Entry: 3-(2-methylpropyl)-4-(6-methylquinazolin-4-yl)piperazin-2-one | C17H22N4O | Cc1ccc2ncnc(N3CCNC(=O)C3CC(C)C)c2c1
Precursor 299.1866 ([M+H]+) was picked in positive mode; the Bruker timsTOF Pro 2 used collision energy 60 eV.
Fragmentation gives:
**major** 172.088 / 143.061 / 159.092 / 160.088 / 144.068
**moderate** 186.103 / 145.076 / 116.050 / 117.057 / 157.067 / 184.088 / 142.066 / 91.055 / 118.065 / 89.039 / 225.114 / 171.082 / 115.055 / 170.072
CCS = 170.4
